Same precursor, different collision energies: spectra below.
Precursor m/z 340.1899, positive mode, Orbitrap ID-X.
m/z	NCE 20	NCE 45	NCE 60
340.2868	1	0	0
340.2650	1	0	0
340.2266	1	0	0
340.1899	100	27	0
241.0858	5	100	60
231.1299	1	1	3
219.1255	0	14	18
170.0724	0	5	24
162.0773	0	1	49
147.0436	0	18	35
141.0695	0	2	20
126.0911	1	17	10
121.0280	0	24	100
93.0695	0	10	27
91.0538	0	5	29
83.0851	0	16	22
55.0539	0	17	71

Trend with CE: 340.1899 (C21H26NO3+) dominant early, 121.0280 (C7H5O2+) dominant late.
ADDUCT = [M+H]+
FORMULA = C21H25NO3
SMILES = CC1CCN(C(=O)c2cccc(OCCOc3ccccc3)c2)CC1
NAME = 4-methyl-1-[3-(2-phenoxyethoxy)benzoyl]piperidine
